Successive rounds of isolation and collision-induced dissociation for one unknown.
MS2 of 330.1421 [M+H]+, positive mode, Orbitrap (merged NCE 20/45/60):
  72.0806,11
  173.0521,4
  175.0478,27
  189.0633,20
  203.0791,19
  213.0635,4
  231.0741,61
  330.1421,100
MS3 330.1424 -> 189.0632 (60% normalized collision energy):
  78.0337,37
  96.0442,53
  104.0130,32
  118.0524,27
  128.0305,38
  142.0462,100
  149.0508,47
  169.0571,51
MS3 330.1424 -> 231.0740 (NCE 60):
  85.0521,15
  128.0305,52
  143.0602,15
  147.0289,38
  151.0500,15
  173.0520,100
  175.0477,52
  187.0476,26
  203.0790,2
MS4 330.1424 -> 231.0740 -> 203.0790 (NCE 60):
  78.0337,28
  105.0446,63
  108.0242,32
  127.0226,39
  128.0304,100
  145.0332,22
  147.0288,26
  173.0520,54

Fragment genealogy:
C15H19F3N3O2+ -(C7H11NO2)-> C8H8F3N2+
C15H19F3N3O2+ -(C5H9NO)-> C10H10F3N2O+ -(CO)-> C9H10F3N2+
Formula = C15H18F3N3O2
Smiles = O=C(C1CN(c2cccc(C(F)(F)F)n2)CCO1)N1CCCC1
